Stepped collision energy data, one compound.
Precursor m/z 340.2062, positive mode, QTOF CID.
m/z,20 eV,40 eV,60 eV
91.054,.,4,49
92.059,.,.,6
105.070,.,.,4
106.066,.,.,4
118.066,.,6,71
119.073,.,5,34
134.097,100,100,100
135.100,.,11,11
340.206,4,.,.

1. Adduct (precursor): [M+H]+
2. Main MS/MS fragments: 134.097 C9H12N+, 119.073 C8H9N+, 118.066 C8H8N+, 91.054 C7H7+
3. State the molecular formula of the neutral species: C17H29N3O2S
4. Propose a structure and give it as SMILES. CN(C)c1ccccc1CN1CCCCC1CCNS(C)(=O)=O
5. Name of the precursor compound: N-[2-(1-{[2-(dimethylamino)phenyl]methyl}piperidin-2-yl)ethyl]methanesulfonamide
